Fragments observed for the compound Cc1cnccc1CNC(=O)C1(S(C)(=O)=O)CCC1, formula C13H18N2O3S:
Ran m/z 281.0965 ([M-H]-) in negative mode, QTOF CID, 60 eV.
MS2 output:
TALL [30-100%] at m/z 63.963,78.986.
MEDIUM [5-30%] at m/z 118.009.
SHORT [0-5%] at m/z 92.050,133.032.
Collision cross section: 164.9
